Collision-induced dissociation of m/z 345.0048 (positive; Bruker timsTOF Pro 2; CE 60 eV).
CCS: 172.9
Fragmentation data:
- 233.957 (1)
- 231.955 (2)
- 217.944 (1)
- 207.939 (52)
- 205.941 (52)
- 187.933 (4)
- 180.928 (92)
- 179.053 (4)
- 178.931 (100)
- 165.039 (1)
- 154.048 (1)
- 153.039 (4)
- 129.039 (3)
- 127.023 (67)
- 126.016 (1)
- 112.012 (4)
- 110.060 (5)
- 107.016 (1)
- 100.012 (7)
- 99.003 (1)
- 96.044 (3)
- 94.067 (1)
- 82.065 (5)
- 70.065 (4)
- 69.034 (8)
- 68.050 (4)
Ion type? [M+H]+
So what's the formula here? C13H11BrF2N2O2
Rings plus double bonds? 8
Enter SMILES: Cc1noc(C)c1CC(=O)Nc1cc(Br)c(F)cc1F
